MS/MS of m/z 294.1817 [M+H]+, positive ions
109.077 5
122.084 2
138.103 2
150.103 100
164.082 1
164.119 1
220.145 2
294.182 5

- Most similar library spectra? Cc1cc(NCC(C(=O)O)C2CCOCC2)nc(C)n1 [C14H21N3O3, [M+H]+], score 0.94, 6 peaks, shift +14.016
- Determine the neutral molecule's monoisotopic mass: 293.1739
- Candidate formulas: C15H23N3O3 (+1.6 ppm), C13H25F2N3S (+2.4 ppm), C14H28ClNO3 (-4.6 ppm), C13H20FN7 (-6.8 ppm), C15H23F4N (-7.6 ppm); 14 CHNOPSFCl formulas within 10 ppm
- What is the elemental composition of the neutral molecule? C15H23N3O3
- Main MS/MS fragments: 150.103 C8H12N3+, 109.077 C6H9N2+
- Known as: 2-(oxan-4-yl)-3-[(2,5,6-trimethylpyrimidin-4-yl)amino]propanoic acid
- Inferred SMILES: Cc1nc(C)c(C)c(NCC(C(=O)O)C2CCOCC2)n1
- Instrument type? Bruker timsTOF Pro 2
- Energy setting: 40 eV
- CCS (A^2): 172.1
